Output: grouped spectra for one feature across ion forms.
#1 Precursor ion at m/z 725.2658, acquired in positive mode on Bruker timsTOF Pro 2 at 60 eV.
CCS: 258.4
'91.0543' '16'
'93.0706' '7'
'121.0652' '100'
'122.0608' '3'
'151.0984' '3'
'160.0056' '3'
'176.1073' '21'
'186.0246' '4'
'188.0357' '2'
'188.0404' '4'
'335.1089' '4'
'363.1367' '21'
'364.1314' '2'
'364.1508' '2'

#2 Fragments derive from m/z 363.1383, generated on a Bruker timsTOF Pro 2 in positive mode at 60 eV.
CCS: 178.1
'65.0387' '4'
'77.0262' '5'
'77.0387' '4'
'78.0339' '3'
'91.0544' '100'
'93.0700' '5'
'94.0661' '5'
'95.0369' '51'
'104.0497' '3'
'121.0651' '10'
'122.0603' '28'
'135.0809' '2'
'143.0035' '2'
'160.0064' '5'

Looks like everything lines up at 362.1293 from 725.2658 as [2M+H]+; 362.1310 from 363.1383 as [M+H]+ neutral.
Q: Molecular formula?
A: C18H22N2O4S
Q: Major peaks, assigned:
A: from the [M+H]+ precursor, 122.0603 C7H8NO+, 121.0651 C8H9O+, 95.0369 C5H5NO+, 91.0544 C7H7+, 77.0262 C5H3N+
Q: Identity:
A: N-cyclopropyl-6-ethoxy-N-[(2-methoxyphenyl)methyl]pyridine-3-sulfonamide
Q: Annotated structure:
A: CCOc1ccc(S(=O)(=O)N(Cc2ccccc2OC)C2CC2)cn1
